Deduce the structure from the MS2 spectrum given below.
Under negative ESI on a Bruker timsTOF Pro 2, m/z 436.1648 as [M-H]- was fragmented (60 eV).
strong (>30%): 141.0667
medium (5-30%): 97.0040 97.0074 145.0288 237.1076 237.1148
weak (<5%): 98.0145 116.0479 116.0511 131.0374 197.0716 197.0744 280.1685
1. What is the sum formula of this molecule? C21H28ClN3O5
2. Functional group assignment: carboxylic acid, amide, lactam, benzene ring, aryl chloride
3. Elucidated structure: CC(C)C(NC(=O)c1ccccc1Cl)C(=O)NC1CCN(C(C(=O)O)C(C)C)C1=O
